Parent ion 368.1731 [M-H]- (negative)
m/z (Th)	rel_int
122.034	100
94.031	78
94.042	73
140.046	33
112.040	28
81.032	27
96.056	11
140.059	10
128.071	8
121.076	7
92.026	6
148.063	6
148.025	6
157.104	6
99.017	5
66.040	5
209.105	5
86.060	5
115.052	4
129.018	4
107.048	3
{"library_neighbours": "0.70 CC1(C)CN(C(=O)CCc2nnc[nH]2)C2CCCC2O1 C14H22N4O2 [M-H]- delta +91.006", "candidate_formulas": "C19H23N5O3 (+0.8 ppm), C18H28ClN3O3 (-4.2 ppm), C19H26ClF2N3 (+5.5 ppm), C10H28N9O2PS (-5.6 ppm), C16H33Cl2N3S (+8.5 ppm); 51 CHNOPSFCl formulas within 10 ppm", "formula": "C19H23N5O3", "smiles": "C1c2ccccc2CC1NC(=O)Nc1ccn(CC(=O)N2CCOCC2)n1", "instrument": "Bruker timsTOF Pro 2", "collision_energy": "40 eV", "ccs": "197.9"}
